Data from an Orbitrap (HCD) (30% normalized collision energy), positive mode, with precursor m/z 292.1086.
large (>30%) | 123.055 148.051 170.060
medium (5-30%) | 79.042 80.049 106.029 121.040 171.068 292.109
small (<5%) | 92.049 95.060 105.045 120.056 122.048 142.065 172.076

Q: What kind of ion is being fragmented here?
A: [M+H]+
Q: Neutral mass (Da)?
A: 291.1008
Q: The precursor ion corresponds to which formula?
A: C17H14N3O2+
Q: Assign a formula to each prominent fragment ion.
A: 170.060 C11H8NO+; 148.051 C7H6N3O+; 123.055 C6H7N2O+
Q: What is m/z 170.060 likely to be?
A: C11H8NO+
Q: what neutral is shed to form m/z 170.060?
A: C6H6N2O
Q: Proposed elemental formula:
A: C17H13N3O2
Q: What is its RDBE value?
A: 13
Q: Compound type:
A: Naphthols and derivatives
Q: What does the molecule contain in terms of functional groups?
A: amide; phenol; benzene ring; pyridine
Q: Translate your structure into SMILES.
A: O=C(NN=Cc1c(O)ccc2ccccc12)c1ccncc1
